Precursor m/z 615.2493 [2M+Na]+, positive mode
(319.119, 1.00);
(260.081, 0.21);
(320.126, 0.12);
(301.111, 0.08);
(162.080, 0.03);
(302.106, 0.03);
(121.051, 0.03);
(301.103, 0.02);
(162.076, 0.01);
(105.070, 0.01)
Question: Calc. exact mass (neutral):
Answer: 296.1292
Question: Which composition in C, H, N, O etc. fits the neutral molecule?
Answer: C15H21ClN2O2
Question: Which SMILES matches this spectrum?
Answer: Cc1cccc(Cl)c1CN1CCCC(O)(CC(N)=O)C1
Question: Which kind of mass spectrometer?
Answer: Bruker timsTOF Pro 2
Question: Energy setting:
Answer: 60 eV
Question: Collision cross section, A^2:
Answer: 233.6
